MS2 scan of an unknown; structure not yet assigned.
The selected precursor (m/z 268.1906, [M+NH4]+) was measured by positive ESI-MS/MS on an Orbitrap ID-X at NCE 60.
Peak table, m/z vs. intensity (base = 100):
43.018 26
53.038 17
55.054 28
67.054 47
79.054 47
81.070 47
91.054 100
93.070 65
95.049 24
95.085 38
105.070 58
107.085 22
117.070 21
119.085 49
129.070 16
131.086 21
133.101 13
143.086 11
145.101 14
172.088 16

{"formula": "C15H22O3", "smiles": "C=CC(C)(O)CCC=C(C)C1CC=C(C)C(=O)O1"}
